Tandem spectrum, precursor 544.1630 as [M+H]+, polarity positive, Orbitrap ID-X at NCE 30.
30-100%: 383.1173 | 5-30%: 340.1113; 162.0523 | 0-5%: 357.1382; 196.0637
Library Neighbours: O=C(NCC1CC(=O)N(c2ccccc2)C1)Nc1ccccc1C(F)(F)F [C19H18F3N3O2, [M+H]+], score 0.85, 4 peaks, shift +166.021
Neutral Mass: 543.1552
Formula: C26H24F3N5O3S
Smiles: NS(=O)(=O)c1ccc(-n2nc(CCCNC(=O)Nc3ccc(C(F)(F)F)cc3)cc2-c2ccccc2)cc1
Name: PTUPB
